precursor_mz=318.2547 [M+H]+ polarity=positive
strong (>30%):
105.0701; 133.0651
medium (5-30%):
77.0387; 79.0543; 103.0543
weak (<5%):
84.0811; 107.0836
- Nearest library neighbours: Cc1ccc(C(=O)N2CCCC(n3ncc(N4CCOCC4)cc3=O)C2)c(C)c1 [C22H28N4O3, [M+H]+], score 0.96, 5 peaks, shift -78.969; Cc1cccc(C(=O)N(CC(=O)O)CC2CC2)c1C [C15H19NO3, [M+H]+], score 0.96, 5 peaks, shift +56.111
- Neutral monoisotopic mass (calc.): 317.2467
- Which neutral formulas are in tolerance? C16H32FN3O2 (-1.4 ppm), C19H31N3O (+2.2 ppm), C17H36NO2P (-3.0 ppm); 6 CHNOPSFCl formulas within 10 ppm
- Formula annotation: C19H31N3O
- Label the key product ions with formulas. 133.0651 C9H9O+; 105.0701 C8H9+; 79.0543 C6H7+
- Predicted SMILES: CCN1CCN(CC(C)CNC(=O)c2ccc(C)c(C)c2)CC1
- MS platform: Bruker timsTOF Pro 2
- Energy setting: 60 eV
- CCS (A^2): 184.2
